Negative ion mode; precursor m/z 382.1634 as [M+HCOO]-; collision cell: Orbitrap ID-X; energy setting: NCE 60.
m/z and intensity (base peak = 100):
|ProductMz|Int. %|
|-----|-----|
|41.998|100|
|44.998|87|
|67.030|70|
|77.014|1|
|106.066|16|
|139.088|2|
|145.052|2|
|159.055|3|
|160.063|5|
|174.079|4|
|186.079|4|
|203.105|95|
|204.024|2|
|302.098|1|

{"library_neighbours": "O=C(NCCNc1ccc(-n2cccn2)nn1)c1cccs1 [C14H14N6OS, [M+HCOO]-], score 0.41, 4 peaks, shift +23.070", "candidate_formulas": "C17H19N7O (+0.3 ppm), C14H28NO6P (-0.7 ppm), C16H32ClNS2 (-3.8 ppm), C16H23F4NO2 (-3.8 ppm); 19 CHNOPSFCl formulas within 5 ppm", "formula": "C17H19N7O", "diagnostic_ions": "41.998 = cyanate", "smiles": "Cc1ccc(NC(=O)NCCNc2ccc(-n3cccn3)nn2)cc1"}
